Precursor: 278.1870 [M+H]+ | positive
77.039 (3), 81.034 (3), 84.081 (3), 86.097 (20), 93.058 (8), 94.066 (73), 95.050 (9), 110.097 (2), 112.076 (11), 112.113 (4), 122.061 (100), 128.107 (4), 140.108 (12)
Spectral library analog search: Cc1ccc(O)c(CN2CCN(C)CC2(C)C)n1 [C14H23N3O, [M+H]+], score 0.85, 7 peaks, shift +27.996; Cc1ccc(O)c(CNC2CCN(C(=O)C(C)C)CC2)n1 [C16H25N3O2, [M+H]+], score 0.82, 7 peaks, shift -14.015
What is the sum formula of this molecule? C15H23N3O2
Precursor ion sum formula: C15H24N3O2+
Best-matching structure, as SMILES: Cc1ccc(O)c(CNCCC(=O)N2CCCCC2)n1
Instrument: Bruker timsTOF Pro 2
Energy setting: 60 eV
CCS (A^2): 168.4
